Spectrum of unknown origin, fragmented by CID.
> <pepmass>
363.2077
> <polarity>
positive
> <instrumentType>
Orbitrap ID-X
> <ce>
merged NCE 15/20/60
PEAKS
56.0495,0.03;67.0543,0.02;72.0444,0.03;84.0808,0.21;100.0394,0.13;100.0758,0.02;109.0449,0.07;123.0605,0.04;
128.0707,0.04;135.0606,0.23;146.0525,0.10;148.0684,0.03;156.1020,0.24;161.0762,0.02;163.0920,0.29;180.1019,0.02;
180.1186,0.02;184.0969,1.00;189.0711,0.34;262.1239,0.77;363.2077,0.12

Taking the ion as [M+H]+, the neutral mass is 363.2077 - 1.0073 = 362.2004 Da.
Note: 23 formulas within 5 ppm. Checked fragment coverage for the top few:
C20H27FN2O3 -0.4 ppm, 100%
C14H28FN6O2P +2.4 ppm, 60%
C13H24F2N8O2 +3.9 ppm, 63%
C15H30N4O4S +4.5 ppm, 69%
Peak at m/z 189.0711: consistent with C12H10FO+ from C20H27FN2O3, impossible for C15H30N4O4S.
The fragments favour C20H27FN2O3 (-0.4 ppm; RDBE 8).
Annotated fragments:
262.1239 C15H17FNO2+, loss of C5H11NO
189.0711 C12H10FO+, loss of C8H18N2O2
184.0969 C9H14NO3+, loss of C11H14FN
163.0920 C11H12F+, loss of C9H16N2O3
156.1020 C8H14NO2+, loss of C12H14FNO
Annotation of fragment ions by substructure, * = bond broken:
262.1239 *C(=O)CCC(=O)N1C(C)Cc2cc(F)ccc2C1C
184.0969 *C(=O)CCC(=O)N1CCC(O)CC1
163.0920 *C(C)Cc1cc(F)ccc1C(*)C
156.1020 *CCC(=O)N1CCC(O)CC1
The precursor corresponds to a C20H27FN2O3 species with structure CC1c2ccc(F)cc2CC(C)N1C(=O)CCC(=O)N1CCC(O)CC1.
